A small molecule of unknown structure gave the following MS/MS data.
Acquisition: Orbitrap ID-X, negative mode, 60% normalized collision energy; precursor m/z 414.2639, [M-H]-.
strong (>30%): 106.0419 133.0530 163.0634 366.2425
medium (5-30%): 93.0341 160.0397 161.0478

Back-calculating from [M-H]-, 414.2639 + 1.0073 yields a neutral mass of 415.2712 Da.
18 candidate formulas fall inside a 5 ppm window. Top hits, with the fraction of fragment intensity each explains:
C19H38N5O3P -0.1 ppm, 94%
C20H38ClN5O2 -0.5 ppm, 94%
C18H34FN7O3 +1.1 ppm, 94%
C25H37NO4 -2.6 ppm, 100%
C18H37N7O2S -4.3 ppm, 94%
Preferred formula C25H37NO4 -- -2.6 ppm, RDBE 8, strongest fragment support.
Top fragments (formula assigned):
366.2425 C24H32NO2-, loss of CH4O2
163.0634 C9H9NO2-, loss of C16H27O2
133.0530 C8H7NO-, loss of C17H29O3
106.0419 C7H6O-, loss of C18H30NO3
93.0341 C6H5O-, loss of C19H31NO3
Proposed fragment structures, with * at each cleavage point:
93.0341 *c1ccc(O)c(*)c1
The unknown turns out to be salmeterol; its formula is C25H37NO4 and its SMILES is OCc1cc(C(O)CNCCCCCCOCCCCc2ccccc2)ccc1O.
Any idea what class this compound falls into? Benzenoids > Benzene and substituted derivatives > Benzyl alcohols
